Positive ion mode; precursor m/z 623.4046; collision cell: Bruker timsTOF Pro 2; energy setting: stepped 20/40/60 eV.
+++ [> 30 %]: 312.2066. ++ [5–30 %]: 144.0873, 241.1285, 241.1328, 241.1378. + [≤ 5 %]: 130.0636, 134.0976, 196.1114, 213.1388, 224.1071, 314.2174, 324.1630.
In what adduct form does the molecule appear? [2M+H]+. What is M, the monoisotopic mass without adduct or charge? 311.1998. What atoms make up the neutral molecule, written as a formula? C19H25N3O. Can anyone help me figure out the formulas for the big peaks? 312.2066 C19H26N3O+, 241.1328 C15H17N2O+, 130.0636 C9H8N+. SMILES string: O=C(N1CCc2c(CN3CCCC3)cccc21)C12CC1CCN2.
